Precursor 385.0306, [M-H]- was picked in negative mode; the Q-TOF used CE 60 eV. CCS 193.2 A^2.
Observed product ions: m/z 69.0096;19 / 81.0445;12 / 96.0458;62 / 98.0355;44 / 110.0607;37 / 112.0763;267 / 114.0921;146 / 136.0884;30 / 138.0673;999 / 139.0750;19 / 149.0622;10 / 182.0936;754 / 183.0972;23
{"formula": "C15H16Cl2N4O2S", "smiles": "CN(CC1CC(O)C1)C(=O)Nc1nnc(-c2cc(Cl)cc(Cl)c2)s1", "name": "1-[5-(3,5-dichlorophenyl)-1,3,4-thiadiazol-2-yl]-3-methyl-3-{[(1s,3s)-3-hydroxycyclobutyl]methyl}urea"}
